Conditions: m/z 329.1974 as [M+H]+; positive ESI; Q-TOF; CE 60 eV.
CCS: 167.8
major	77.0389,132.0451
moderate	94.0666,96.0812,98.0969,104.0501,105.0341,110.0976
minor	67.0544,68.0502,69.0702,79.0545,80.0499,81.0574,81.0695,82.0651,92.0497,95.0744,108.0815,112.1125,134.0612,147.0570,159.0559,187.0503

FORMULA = C18H24N4O2
SMILES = CN(C)CC1CCN(C(=O)Cn2ncc(=O)c3ccccc32)CC1
